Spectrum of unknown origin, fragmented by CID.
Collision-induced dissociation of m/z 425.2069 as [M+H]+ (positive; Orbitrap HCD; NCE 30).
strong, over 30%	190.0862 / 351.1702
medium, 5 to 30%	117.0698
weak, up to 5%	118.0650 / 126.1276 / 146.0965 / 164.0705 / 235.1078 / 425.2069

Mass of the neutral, [M+H]+ basis: 425.2069 - 1.0073 = 424.1996 Da
At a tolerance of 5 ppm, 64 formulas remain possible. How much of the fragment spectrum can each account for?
C22H30F2N2O2S 0.0 ppm, 100%
C24H28N2O5 -0.5 ppm, 100%
C19H29ClN6O3 +1.5 ppm, 100%
C18H29N6O4P +2.0 ppm, 100%
C17H28N8O3S -2.1 ppm, 100%
Parsimony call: C24H28N2O5 (-0.5 ppm, RDBE 12) beats C19H29ClN6O3, which covers the fragments equally but needs more heteroatom kinds.
My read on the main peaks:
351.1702 C21H23N2O3+, loss of C3H6O2
235.1078 C12H15N2O3+, loss of C12H14O2
190.0862 C11H12NO2+, loss of C13H17NO3
164.0705 C9H10NO2+, loss of C15H19NO3
117.0698 C9H9+, loss of C15H20N2O5
Superclass/class: Carboxylic acids and derivatives / Amino acids, peptides, and analogues
Thus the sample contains benazepril (C24H28N2O5), drawn as CCOC(=O)C(CCc1ccccc1)NC1CCc2ccccc2N(CC(=O)O)C1=O.
